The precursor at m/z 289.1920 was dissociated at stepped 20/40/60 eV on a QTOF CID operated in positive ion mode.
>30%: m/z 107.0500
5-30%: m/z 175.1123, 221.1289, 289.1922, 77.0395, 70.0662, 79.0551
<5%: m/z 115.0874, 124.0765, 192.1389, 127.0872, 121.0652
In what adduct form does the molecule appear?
[M+H]+
Molecular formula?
C17H24N2O2
Inferred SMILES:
O=C(NCc1ccccc1OC1CCCC1)C1CCCN1
Can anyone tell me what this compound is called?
(2S)-N-{[2-(cyclopentyloxy)phenyl]methyl}pyrrolidine-2-carboxamide
